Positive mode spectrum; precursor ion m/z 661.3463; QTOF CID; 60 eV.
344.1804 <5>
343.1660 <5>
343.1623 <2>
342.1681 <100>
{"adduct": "[2M+Na]+", "formula": "C18H25NO4", "precursor_ion": "C36H50N2NaO8+"}
